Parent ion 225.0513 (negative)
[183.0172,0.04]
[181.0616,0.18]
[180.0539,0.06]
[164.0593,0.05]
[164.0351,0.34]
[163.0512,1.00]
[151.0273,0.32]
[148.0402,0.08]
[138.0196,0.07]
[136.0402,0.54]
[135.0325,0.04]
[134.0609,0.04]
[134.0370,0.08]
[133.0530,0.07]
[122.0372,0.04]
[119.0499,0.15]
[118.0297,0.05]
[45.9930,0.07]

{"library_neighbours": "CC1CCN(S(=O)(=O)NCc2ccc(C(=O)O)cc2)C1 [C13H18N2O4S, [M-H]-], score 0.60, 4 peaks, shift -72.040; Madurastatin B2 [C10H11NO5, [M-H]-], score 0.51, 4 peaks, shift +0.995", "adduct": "[M-H]-", "candidate_formulas": "C7H12F2N2O2S (-0.8 ppm), C9H10N2O5 (-1.7 ppm), C5H6F4N6 (-1.9 ppm), C9H16ClFOS (-3.8 ppm), C10H11FN2OS (+4.3 ppm); 8 CHNOPSFCl formulas within 5 ppm", "formula": "C9H10N2O5", "name": "3-Nitro-L-tyrosine", "smiles": "C(N)(Cc1ccc(O)c([N+](=O)[O-])c1)C(=O)O", "instrument": "Orbitrap ID-X", "collision_energy": "30% (normalized)"}
